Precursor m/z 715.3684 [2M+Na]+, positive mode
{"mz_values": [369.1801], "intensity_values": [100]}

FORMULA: C19H26N2O4
INSTRUMENT: Bruker timsTOF Pro 2
COLLISION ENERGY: 20 eV
CCS: 269.8
